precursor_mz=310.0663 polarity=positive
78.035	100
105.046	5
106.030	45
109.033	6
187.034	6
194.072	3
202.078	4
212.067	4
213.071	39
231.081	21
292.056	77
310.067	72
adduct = [M+H]+
neutral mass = 309.0583
candidate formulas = C13H12FN3O3S (+2.2 ppm), C9H12FN3O8 (-5.9 ppm), C15H10F3NO3 (-7.3 ppm), C14H13FNO4P (+7.8 ppm); 66 CHNOPSFCl formulas within 10 ppm
formula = C13H12FN3O3S
precursor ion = C13H13FN3O3S+
name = N-(4-fluoro-3-methanesulfonamidophenyl)pyridine-2-carboxamide
smiles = CS(=O)(=O)Nc1cc(NC(=O)c2ccccn2)ccc1F
instrument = Bruker timsTOF Pro 2
collision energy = 20/40/60 eV combined
ccs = 163.0
